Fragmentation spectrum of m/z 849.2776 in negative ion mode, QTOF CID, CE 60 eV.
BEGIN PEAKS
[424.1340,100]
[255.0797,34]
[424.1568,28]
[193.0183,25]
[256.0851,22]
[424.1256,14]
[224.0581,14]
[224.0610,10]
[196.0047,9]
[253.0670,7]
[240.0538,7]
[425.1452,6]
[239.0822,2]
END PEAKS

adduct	[2M-H]-
formula	C22H23N3O4S
groups	amide, sulfonamide, benzene ring
smiles	CN(CC(=O)Nc1cccc2ccccc12)C(=O)c1cccc(S(=O)(=O)N(C)C)c1
